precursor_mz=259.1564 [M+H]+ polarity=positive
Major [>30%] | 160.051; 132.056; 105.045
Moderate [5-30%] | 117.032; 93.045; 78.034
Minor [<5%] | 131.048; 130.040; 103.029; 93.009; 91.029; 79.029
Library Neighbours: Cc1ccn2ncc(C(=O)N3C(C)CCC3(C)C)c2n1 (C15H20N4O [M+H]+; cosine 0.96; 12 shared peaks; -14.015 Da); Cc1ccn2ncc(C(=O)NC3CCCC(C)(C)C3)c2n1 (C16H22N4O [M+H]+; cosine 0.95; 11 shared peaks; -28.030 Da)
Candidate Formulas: C14H18N4O (+4.1 ppm), C9H18F4N4 (+9.2 ppm), C13H22O5 (+9.3 ppm); 10 CHNOPSFCl formulas within 10 ppm
Formula: C14H18N4O
Smiles: c1nn2ccc(C)nc2c1C(=O)N1C(C)CCC1C
Instrument: Bruker timsTOF Pro 2
Collision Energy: 60 eV
